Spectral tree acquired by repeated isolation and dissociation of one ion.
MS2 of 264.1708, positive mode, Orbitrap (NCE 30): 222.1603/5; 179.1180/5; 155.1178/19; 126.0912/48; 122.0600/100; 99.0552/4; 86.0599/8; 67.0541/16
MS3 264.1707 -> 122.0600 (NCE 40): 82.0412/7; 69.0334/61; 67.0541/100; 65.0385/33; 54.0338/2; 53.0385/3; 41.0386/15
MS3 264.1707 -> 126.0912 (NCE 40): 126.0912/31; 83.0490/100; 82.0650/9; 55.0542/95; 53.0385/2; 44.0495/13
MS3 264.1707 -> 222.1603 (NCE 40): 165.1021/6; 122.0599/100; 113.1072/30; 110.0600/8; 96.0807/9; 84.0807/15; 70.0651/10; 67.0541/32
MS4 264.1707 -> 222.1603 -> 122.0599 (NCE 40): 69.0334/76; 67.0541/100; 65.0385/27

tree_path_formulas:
C14H22N3O2+ -(C7H14N2O)-> C7H8NO+
C14H22N3O2+ -(C7H10N2O)-> C7H12NO+
C14H22N3O2+ -(C2H2O)-> C12H20N3O+ -(C5H12N2)-> C7H8NO+
What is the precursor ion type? [M+H]+
What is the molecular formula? C14H21N3O2
Suggested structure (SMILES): CC1(C)CC(=O)NCCN1Cc1ncc(C2CC2)o1
